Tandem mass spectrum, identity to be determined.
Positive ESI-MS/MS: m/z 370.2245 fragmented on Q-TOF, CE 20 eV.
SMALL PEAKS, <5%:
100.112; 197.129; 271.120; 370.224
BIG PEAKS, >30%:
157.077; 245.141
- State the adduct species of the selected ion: [M+H]+
- Enter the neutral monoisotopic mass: 369.2165
- Write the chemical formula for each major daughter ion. 271.120 C14H15N4O2+, 245.141 C13H17N4O+, 157.077 C10H9N2+
- Which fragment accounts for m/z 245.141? C13H17N4O+
- MolecularFormula: C20H27N5O2
- Molecular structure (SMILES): O=C(CCNC(=O)NC1CCCCC1)NCc1ccc(-c2ccn[nH]2)cc1
